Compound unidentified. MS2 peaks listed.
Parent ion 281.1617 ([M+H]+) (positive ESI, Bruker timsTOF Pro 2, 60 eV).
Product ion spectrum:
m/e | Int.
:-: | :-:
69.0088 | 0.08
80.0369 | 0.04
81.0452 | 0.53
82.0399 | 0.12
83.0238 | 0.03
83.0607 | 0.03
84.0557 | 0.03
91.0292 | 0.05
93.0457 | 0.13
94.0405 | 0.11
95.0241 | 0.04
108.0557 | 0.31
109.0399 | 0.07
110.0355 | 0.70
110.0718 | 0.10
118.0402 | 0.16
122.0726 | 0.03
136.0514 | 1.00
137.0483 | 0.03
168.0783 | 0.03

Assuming [M+H]+, subtracting the adduct gives 281.1617 - 1.0073 = 280.1544 Da for the neutral.
13 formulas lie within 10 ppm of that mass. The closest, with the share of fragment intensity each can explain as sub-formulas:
C11H25N2O4P -2.7 ppm, 77%
C13H20N4O3 +3.2 ppm, 100%
C12H25ClN2O3 -3.4 ppm, 70%
C11H17FN8 -5.7 ppm, 69%
C13H20F4N2 -6.6 ppm, 63%
Going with C13H20N4O3 here - most fragments fit it, +3.2 ppm off, RDBE 6.
Consistent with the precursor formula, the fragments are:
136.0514 C6H6N3O+, loss of C7H15NO2
118.0402 C6H4N3+, loss of C7H17NO3
110.0355 C4H4N3O+, loss of C9H17NO2
108.0557 C5H6N3+, loss of C8H15NO3
81.0452 C4H5N2+, loss of C9H16N2O3
Substructures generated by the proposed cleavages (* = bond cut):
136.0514 *CCn1ccc(NC(*)=O)n1
110.0355 *C(=O)Nc1ccn(*)n1
108.0557 *CCn1ccc(N*)n1
81.0452 *Cn1ccc(*)n1
Identified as COCCn1ccc(NC(=O)C(=O)NCC2CCC2)n1 (molecular formula C13H20N4O3).
